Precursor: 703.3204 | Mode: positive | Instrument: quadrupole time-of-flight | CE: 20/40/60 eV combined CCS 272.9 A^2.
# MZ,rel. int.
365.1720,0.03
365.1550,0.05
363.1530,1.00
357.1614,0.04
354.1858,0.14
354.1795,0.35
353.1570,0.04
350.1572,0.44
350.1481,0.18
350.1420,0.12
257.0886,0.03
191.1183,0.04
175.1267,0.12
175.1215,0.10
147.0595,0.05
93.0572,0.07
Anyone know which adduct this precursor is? [2M+Na]+. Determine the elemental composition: C17H20N6O2. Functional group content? amide, methoxy, benzene ring, piperazine. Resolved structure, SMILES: n1c(N2CCN(C(=O)COC)CC2)c2ccccc2c2nnc(C)n12.
